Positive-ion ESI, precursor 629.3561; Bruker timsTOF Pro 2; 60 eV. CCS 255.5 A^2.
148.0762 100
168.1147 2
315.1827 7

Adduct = [2M+H]+
Neutral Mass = 314.1743
Formula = C17H22N4O2
Fragments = 315.1827 C17H23N4O2+, 148.0762 C9H10NO+
Smiles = CC(C)Cn1cc(NC(=O)C2NCCOc3ccccc32)cn1
